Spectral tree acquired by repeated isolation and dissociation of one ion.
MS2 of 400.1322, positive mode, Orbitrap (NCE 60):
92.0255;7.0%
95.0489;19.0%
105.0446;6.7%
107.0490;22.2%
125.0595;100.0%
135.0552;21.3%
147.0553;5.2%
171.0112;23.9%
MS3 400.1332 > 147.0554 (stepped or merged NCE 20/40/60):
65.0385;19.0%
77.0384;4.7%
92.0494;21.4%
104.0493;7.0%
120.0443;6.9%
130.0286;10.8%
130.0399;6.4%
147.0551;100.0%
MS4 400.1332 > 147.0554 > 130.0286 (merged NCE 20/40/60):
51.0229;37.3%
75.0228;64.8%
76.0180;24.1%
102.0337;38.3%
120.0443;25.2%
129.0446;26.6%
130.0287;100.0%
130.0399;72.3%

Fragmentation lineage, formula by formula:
C20H22N3O4S+ -(C12H15NO3S)-> C8H7N2O+ -(H3N)-> C8H4NO+
{"adduct": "[M+H]+", "formula": "C20H21N3O4S", "smiles": "COc1cccc(S(=O)(=O)N2CCCC(n3cnc4ccccc4c3=O)C2)c1"}
